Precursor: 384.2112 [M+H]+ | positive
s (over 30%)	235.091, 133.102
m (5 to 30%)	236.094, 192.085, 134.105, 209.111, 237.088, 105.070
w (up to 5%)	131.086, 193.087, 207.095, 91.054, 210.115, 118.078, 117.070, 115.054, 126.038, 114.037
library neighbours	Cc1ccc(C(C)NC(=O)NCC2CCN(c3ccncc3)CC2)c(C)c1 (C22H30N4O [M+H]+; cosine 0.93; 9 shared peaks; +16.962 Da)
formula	C22H29N3OS
fragments	235.091 C12H15N2OS+; 192.085 C11H14NS+; 133.102 C10H13+
smiles	Cc1ccc(C(C)NC(=O)N2CCC(c3nc4c(s3)CCC4)CC2)cc1C
instrument	Bruker timsTOF Pro 2
collision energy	40 eV
ccs	186.1
